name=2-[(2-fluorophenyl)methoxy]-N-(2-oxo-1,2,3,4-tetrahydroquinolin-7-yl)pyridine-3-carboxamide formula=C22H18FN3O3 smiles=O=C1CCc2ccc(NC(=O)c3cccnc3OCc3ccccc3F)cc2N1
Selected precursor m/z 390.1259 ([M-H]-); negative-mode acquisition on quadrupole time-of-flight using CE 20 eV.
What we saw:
pic 390.126 intensité 100
pic 161.072 intensité 82
pic 228.046 intensité 42
pic 187.052 intensité 10
pic 119.062 intensité 2
Collision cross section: 198.8
